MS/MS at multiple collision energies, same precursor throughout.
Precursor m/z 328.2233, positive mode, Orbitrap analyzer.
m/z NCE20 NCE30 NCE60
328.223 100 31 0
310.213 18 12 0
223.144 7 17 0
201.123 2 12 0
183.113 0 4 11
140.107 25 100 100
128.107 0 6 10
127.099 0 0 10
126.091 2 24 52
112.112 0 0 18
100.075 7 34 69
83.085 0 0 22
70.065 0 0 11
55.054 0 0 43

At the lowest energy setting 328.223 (C16H30N3O4+) is the base peak; at the highest, 140.107 (C8H14NO+) is.
What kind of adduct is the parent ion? [M+H]+. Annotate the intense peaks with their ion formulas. 310.213 C16H28N3O3+; 223.144 C12H19N2O2+; 201.123 C9H17N2O3+; 183.113 C9H15N2O2+; 140.107 C8H14NO+; 128.107 C7H14NO+; 127.099 C7H13NO+; 126.091 C7H12NO+. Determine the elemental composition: C16H29N3O4. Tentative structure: CC1CCN(C(=O)C(=O)NCC(C)(O)CN2CCOCC2)CC1.
